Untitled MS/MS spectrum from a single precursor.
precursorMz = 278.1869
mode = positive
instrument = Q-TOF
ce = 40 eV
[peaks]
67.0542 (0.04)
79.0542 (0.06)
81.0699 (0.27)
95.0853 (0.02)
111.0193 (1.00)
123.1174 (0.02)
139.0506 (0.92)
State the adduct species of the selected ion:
[M+H]+
What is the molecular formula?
C15H23N3O2
Give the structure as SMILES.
CCOc1cc(C(=O)N2CCCC23CCCCC3)n[nH]1
